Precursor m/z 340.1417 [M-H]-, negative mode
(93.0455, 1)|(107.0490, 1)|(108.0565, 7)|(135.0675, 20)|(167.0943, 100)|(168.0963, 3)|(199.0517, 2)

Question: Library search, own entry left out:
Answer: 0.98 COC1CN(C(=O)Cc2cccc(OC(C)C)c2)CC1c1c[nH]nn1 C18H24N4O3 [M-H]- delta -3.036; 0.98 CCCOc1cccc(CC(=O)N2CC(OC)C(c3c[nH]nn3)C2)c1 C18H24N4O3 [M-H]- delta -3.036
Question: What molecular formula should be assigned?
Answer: C17H19N5O3
Question: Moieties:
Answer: amide; lactam; methoxy; benzene ring; pyrrolidine
Question: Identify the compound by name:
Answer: 2-{2-[(3S,4S)-3-methoxy-4-(1H-1,2,3-triazol-4-yl)pyrrolidin-1-yl]-2-oxoethyl}-2,3-dihydro-1H-isoindol-1-one
Question: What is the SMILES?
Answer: COC1CN(C(=O)CN2Cc3ccccc3C2=O)CC1c1c[nH]nn1
Question: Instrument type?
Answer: Bruker timsTOF Pro 2
Question: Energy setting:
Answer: 40 eV
Question: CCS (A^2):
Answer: 178.9
